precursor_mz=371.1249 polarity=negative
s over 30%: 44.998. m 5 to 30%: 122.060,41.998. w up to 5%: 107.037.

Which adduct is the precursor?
[M+HCOO]-
Candidate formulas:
C18H18N2O4 (+0.1 ppm), C9H20FN6O4P (-0.2 ppm), C15H19FN2O5 (-3.4 ppm), C11H15F5N6 (-3.5 ppm), C19H14N6 (-4.0 ppm); 28 CHNOPSFCl formulas within 5 ppm
What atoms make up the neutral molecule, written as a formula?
C18H18N2O4
Predicted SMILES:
COc1cccc(NC(=O)NCC(c2ccco2)c2ccco2)c1
MS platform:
Orbitrap ID-X
CE:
60% (normalized)
